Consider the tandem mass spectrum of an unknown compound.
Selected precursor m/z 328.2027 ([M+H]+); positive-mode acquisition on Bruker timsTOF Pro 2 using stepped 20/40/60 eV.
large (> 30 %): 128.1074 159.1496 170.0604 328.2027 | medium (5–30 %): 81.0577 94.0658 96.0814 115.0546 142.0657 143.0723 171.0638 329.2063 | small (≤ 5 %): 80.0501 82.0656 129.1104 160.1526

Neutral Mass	327.1947
Precursor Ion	C19H26N3O2+
Fragments	170.0604 C11H8NO+, 159.1496 C8H19N2O+, 142.0657 C10H8N+, 128.1074 C7H14NO+, 96.0814 C6H10N+
Formula	C19H25N3O2
Rdbe	9
Groups	amide; methoxy; tertiary amine; benzene ring; pyridine; pyrrolidine
Smiles	COC1CC(CN(C)C(=O)Cc2cnc3ccccc3c2)N(C)C1
